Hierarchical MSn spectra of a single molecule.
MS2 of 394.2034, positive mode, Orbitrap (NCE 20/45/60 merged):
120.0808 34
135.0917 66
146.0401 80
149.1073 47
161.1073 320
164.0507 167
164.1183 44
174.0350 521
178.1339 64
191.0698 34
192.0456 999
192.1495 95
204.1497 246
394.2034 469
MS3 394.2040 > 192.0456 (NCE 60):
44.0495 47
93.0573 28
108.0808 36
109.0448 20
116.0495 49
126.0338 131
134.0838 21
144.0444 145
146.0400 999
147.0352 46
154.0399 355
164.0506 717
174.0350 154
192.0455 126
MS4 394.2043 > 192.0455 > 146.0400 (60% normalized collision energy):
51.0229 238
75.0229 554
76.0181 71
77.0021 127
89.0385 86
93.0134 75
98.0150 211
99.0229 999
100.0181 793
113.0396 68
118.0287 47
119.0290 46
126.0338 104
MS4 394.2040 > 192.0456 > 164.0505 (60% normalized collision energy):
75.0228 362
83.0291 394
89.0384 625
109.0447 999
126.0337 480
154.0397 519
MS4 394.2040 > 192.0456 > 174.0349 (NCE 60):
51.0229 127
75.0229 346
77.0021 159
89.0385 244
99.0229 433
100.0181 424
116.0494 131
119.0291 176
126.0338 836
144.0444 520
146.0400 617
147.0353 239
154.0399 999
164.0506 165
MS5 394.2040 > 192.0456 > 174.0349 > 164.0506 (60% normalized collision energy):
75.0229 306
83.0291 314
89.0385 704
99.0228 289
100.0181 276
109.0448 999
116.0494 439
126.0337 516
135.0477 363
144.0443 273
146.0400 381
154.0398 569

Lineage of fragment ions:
C22H25FN5O+ -(C9H19FN4)-> C13H6NO+ -(CO)-> C12H6N+
C22H25FN5O+ -(C9H19FN4)-> C13H6NO+ -(H2O)-> C13H4N+
{"adduct": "[M+H]+", "formula": "C22H24FN5O", "smiles": "Fc1cc(C(=O)N2CCC(c3nc(C)n4c3CNCC4)CC2)c2ncccc2c1"}
